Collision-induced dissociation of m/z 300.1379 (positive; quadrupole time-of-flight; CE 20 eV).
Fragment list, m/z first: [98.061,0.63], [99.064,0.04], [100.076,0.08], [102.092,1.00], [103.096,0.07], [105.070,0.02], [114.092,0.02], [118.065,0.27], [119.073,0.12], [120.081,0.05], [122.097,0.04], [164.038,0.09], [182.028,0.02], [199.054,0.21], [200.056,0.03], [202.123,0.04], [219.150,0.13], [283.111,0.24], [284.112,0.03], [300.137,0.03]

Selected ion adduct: [M+H]+
Calculate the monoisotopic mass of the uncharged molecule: 299.1304
What's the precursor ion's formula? C13H22N3O3S+
Assign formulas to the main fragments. 283.111 C13H19N2O3S+, 199.054 C8H11N2O2S+, 118.065 C8H8N+, 102.092 C5H12NO+, 98.061 C5H8NO+
Calculated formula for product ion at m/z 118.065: C8H8N+
Losses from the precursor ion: H3N (ammonia) to 283.111
MolecularFormula: C13H21N3O3S
In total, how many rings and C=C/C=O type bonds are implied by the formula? 5
Substructures: primary amine; sulfonamide; benzene ring; morpholine
SMILES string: CC1CN(S(=O)(=O)NCC(N)c2ccccc2)CCO1
